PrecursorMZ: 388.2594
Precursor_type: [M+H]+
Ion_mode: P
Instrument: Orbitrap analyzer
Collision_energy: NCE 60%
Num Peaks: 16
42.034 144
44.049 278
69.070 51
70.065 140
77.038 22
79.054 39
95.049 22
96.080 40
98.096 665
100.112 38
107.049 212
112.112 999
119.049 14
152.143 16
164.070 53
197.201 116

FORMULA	C22H33N3O3
SMILES	CC1CCN(CC2CCCN(C(=O)CNC(=O)COc3ccccc3)C2)CC1
